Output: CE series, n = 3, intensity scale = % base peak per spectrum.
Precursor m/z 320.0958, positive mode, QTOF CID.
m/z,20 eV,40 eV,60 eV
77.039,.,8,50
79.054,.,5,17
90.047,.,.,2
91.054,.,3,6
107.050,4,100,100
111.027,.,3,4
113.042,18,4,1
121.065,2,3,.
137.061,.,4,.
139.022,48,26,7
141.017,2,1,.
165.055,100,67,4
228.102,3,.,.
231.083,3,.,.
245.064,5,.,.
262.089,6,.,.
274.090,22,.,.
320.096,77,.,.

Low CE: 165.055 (C9H9O3+) most intense. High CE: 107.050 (C7H7O+) most intense.
Which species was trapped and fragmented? [M+H]+. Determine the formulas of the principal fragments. 274.090 C15H16NO2S+, 165.055 C9H9O3+, 139.022 C7H7OS+, 113.042 C6H9S+, 107.050 C7H7O+, 79.054 C6H7+, 77.039 C6H5+. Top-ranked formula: C16H17NO4S. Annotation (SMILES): Cc1scc(C(=O)NCc2cccc(OCC(=O)O)c2)c1C.
